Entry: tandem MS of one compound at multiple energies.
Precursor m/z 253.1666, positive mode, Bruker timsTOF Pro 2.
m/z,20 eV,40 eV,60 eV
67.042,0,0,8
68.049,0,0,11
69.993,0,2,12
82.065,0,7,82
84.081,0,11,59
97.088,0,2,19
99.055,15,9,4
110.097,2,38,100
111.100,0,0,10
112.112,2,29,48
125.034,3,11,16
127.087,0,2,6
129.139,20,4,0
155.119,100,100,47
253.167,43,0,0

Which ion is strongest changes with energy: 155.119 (C8H15N2O+) at the low end, 110.097 (C7H12N+) at the high end.
adduct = [M+H]+
fragments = 155.119 C8H15N2O+, 129.139 C7H17N2+, 125.034 C5H5N2O2+, 112.112 C7H14N+, 110.097 C7H12N+, 99.055 C4H7N2O+, 97.088 C6H11N+, 84.081 C5H10N+
formula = C12H20N4O2
smiles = CCN1CCC(CNC(=O)Nc2cc(C)on2)C1
